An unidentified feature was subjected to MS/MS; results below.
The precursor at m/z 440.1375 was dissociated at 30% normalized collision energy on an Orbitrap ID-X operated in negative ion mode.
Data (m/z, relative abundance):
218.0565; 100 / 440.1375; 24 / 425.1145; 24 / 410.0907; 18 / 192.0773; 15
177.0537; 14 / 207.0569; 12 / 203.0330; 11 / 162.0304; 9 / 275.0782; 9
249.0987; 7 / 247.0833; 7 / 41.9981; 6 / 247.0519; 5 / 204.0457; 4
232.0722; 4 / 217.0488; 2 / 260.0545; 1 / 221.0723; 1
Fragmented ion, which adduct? [M-H]-. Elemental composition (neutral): C21H20FN5O5. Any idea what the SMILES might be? COc1cc2nc(NC(=O)CN3C(=O)NC(C)(c4ccc(F)cc4)C3=O)[nH]c2cc1OC.
